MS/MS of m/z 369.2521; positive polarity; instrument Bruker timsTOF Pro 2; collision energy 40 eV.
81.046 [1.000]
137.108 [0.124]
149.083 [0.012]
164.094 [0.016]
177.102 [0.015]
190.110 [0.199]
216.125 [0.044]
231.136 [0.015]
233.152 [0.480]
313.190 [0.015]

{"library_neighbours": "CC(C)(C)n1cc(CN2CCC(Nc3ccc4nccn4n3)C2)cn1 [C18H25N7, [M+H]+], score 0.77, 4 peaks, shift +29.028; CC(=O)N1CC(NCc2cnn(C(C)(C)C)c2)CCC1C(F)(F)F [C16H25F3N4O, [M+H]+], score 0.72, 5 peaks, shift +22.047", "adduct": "[M+H]+", "candidate_formulas": "C19H28N8 (+3.1 ppm), C15H33FN4O5 (+3.6 ppm), C20H39Cl2F (+9.6 ppm); 29 CHNOPSFCl formulas within 10 ppm", "formula": "C19H28N8", "fragments": "233.152 C11H17N6+, 216.125 C11H14N5+, 190.110 C9H12N5+, 137.108 C8H13N2+, 81.046 C4H5N2+", "groups": "tertiary amine; piperazine; pyrazole; pyrimidine", "smiles": "Cc1nc(N2CCN(Cc3cnn(C(C)(C)C)c3)CC2)c2cnn(C)c2n1"}
